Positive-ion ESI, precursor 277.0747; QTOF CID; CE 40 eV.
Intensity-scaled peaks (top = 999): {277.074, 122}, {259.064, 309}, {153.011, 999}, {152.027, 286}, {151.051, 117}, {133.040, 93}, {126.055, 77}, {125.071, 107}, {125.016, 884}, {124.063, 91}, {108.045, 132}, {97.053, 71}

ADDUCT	[M+H]+
FORMULA	C14H13ClN2O2
SMILES	Cc1c(Cl)cccc1C(=O)Nc1c[nH]c(=O)c(C)c1
